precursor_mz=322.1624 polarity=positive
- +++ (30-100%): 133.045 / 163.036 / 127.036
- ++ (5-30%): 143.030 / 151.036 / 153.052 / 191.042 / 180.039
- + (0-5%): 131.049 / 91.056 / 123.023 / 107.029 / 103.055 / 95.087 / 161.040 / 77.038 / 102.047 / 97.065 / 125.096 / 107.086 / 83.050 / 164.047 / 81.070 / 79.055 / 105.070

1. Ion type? [M+H]+
2. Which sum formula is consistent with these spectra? C18H21F2NO2
3. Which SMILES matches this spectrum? CC1(C)C(NC(=O)C2CC2c2cccc(F)c2F)C2CCOC21
4. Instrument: Bruker timsTOF Pro 2
5. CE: 60 eV
6. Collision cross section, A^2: 173.1
